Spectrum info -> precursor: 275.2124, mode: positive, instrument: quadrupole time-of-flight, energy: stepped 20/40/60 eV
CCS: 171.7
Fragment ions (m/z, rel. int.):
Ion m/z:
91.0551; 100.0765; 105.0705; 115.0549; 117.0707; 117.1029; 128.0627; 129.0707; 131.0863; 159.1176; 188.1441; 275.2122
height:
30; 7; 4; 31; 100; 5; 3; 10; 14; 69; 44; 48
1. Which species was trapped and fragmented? [M+H]+
2. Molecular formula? C17H26N2O
3. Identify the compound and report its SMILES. CC(C)(CNC1CC(c2ccccc2)C1(C)C)C(N)=O
